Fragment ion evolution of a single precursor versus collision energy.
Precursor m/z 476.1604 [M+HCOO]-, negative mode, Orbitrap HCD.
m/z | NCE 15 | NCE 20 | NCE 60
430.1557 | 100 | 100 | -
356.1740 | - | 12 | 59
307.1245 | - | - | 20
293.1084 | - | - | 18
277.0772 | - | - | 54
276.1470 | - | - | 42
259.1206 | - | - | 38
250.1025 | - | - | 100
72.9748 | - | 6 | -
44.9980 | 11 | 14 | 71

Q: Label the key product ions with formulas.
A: 430.1557 C20H24N5O4S-, 307.1245 C14H19N4O2S-, 259.1206 C13H15N4O2-
Q: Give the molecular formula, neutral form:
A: C20H25N5O4S
Q: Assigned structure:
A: Cn1c(=O)c2c(SCC(=O)NCc3ccco3)nc(CC(C)(C)C)nc2n(C)c1=O
